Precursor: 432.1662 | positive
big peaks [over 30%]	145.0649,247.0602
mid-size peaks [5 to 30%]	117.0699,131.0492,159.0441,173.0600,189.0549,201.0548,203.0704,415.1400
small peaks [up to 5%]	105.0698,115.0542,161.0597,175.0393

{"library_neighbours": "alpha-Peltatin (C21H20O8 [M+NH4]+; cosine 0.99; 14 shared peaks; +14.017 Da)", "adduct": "[M+NH4]+", "candidate_formulas": "C17H25F3O6S (0.0 ppm), C22H22O8 (+2.2 ppm), C17H32Cl2N2OS2 (-2.3 ppm), C12H20F2N6O8 (+3.2 ppm); 95 CHNOPSFCl formulas within 5 ppm", "formula": "C22H22O8", "rdbe": "12", "np_class": "Shikimates and Phenylpropanoids; Lignans", "smiles": "COc1cc(C2c3cc4c(c(O)c3CC3COC(=O)C32)OCO4)cc(OC)c1OC", "name": "beta-Peltatin", "instrument": "Orbitrap ID-X", "collision_energy": "stepped or merged NCE 15/20/60"}
